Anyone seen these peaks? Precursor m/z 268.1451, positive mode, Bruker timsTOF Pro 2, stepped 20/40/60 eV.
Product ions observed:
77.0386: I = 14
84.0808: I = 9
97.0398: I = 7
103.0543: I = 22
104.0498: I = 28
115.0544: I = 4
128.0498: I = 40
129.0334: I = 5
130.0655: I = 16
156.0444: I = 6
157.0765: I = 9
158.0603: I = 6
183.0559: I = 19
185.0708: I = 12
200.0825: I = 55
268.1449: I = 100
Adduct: [M+H]+
Formula: C16H17N3O
Smiles: CC(NC(=O)c1cncnc1-c1ccccc1)C1CC1
